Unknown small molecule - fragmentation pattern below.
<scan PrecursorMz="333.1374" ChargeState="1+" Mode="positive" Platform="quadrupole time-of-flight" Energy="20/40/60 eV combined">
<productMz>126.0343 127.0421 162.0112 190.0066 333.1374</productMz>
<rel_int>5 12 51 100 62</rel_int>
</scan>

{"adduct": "[M+H]+", "precursor_ion": "C18H22ClN2O2+", "fragments": "190.0066 C10H5ClNO+, 162.0112 C9H5ClN+, 127.0421 C9H5N+, 126.0343 C9H4N+", "formula": "C18H21ClN2O2", "rdbe": "9", "groups": "amide, benzene ring, pyridine, pyrrolidine, aryl chloride", "smiles": "CC(C)COC1CCN(C(=O)c2cc(Cl)cc3cccnc23)C1"}
